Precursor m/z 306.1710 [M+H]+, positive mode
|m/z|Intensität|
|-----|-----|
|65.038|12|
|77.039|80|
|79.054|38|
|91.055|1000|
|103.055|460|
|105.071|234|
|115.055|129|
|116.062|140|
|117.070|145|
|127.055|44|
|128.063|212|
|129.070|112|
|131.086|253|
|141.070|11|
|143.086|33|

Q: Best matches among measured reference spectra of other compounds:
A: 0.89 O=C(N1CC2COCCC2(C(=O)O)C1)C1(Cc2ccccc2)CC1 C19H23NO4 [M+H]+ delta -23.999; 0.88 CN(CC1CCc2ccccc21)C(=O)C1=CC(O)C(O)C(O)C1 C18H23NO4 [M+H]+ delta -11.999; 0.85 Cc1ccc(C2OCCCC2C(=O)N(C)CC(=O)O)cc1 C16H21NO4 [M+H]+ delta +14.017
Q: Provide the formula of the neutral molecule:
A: C17H23NO4
Q: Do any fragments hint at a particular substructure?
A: 77.039 = phenyl
Q: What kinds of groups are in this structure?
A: ester; amide; benzene ring
Q: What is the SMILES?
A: CCOC(=O)CCNC(=O)C1(c2ccccc2)CCOCC1
Q: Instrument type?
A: Bruker timsTOF Pro 2
Q: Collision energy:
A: 60 eV
Q: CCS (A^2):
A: 167.9
